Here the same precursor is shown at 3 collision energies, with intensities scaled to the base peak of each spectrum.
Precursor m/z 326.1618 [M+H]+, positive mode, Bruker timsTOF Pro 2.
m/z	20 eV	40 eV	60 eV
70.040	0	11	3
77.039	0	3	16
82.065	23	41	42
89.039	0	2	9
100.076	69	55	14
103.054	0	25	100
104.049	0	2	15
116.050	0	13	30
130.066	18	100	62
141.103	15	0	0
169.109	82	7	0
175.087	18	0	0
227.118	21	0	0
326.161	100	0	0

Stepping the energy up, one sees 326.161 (C17H20N5O2+) lose its lead to 103.054 (C8H7+).
Major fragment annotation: 227.118 C14H15N2O+; 175.087 C10H11N2O+; 169.109 C7H13N4O+; 130.066 C9H8N+; 116.050 C8H6N+; 104.049 C7H6N+; 103.054 C8H7+; 100.076 C5H10NO+. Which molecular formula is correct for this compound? C17H19N5O2. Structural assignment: N#Cc1ccc(CCC(=O)N2CCC(O)(Cn3ccnn3)C2)cc1. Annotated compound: 4-(3-{3-hydroxy-3-[(1H-1,2,3-triazol-1-yl)methyl]pyrrolidin-1-yl}-3-oxopropyl)benzonitrile.
